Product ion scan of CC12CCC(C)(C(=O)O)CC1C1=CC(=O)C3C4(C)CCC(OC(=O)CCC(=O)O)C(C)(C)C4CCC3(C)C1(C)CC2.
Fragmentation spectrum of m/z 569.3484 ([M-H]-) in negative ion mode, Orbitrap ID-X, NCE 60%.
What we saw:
<pre>
55.0187;0.10 C3H3O-
99.0083;1.00 C4H3O3-
117.0188;0.09 C4H5O4-
425.3406;0.10 C29H45O2-
469.3311;0.18 C30H45O4-
</pre>
